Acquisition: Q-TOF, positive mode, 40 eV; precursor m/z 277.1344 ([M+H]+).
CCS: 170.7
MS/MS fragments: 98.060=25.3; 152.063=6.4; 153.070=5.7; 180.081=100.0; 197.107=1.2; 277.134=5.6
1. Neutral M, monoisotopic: 276.1263
2. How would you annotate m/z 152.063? C12H8+
3. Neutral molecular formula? C18H16N2O
4. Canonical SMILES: c1ccccc1-c1ccc(-c2nc(CC)cc(=O)[nH]2)cc1
